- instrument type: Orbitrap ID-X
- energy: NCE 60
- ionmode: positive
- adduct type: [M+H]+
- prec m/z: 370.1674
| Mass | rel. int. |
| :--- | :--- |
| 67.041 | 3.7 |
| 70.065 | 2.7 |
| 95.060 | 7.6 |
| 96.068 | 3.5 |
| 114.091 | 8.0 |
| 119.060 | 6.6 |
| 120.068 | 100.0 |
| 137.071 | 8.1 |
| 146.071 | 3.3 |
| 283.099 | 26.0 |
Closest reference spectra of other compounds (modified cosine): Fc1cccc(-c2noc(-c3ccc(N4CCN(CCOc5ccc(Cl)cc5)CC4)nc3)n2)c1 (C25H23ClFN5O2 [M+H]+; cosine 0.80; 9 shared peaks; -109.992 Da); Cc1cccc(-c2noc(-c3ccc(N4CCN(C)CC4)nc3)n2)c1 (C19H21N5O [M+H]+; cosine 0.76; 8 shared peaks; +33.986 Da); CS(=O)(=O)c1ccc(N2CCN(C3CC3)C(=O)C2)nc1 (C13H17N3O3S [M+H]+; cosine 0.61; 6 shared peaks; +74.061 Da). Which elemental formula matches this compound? C19H20FN5O2. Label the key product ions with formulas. 283.099 C15H12FN4O+; 119.060 C7H7N2+; 114.091 C6H12NO+; 95.060 C5H7N2+; 67.041 C4H5N+. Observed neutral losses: C4H9NO (morpholine) to 283.099. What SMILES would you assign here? Fc1ccc(-c2noc(-c3ccc(NCCN4CCOCC4)nc3)n2)cc1. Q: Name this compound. 5-[3-(4-FLUOROPHENYL)-1,2,4-OXADIAZOL-5-YL]-N-[2-(MORPHOLIN-4-YL)ETHYL]PYRIDIN-2-AMINE.
